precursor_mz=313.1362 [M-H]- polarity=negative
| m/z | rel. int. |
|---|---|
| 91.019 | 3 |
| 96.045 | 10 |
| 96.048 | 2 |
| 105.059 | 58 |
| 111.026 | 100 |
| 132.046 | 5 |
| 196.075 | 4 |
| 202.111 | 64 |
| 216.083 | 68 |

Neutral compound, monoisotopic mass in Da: 314.1431. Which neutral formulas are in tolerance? C18H19FN2O2 (+1.3 ppm), C18H22N2OS (-5.8 ppm), C14H25ClF2O3 (-8.1 ppm); 39 CHNOPSFCl formulas within 10 ppm. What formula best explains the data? C18H19FN2O2. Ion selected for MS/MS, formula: C18H18FN2O2-. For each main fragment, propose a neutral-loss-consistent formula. 216.083 C13H11FNO-; 202.111 C12H14N2O-; 111.026 C6H4FO-. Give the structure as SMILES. c1c(COc2cccc(F)c2)cccc1NC(=O)C1CCNC1. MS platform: Bruker timsTOF Pro 2. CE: 40 eV. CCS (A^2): 182.5.
